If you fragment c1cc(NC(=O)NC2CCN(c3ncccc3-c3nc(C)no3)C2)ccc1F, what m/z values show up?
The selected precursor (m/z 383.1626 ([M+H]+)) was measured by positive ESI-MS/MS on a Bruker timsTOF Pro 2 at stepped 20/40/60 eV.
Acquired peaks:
      mass  INTENSITY        Ion
   83.0255         58
  110.0404         63    C6H5FN+
  112.0560         77    C6H7FN+
  118.0528         61
  135.0920         73   C8H11N2+
  145.0761        146    C9H9N2+
  146.0837        357
  160.0510         81   C8H6N3O+
  172.0868         69  C10H10N3+
  173.0641         71
  178.0977         84
  188.0824         67 C10H10N3O+
  189.0792        185
  201.0773         97  C10H9N4O+
  227.0935         57
  229.1086        890 C12H13N4O+
  246.1351       1000 C12H16N5O+
  272.1146        839 C13H14N5O2+
  383.1638        709 C19H20FN6O2+
CCS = 197.5
